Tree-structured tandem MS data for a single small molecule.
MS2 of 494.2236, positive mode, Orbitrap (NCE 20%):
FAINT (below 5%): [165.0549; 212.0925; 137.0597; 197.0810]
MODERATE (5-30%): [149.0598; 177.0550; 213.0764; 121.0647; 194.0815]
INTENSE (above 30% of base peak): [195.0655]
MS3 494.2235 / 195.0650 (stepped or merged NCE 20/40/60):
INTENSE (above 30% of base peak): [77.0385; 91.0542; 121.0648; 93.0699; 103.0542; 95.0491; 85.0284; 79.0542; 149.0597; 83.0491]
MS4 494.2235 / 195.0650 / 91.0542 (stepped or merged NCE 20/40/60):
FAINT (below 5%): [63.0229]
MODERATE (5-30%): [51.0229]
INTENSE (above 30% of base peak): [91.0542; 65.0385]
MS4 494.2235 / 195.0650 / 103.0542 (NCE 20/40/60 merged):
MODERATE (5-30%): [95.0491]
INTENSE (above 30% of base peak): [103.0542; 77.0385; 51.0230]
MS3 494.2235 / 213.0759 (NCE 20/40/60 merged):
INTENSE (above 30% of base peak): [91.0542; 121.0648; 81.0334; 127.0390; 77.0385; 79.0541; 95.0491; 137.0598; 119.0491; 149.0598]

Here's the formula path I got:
C21H36NO12+, minus C11H25NO8 gives C10H11O4+, minus C3H4O4 gives C7H7+
C21H36NO12+, minus C11H25NO8 gives C10H11O4+, minus C2H4O4 gives C8H7+
C21H36NO12+, minus C11H23NO7 gives C10H13O5+
Adduct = [M+NH4]+
Formula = C21H32O12
Smiles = CC(C)CC(=O)OC1OC=C(COC2OC(CO)C(O)C(O)C2O)C2C3OC3C(O)(CO)C12
Name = Kanokoside A
Main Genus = Valeriana
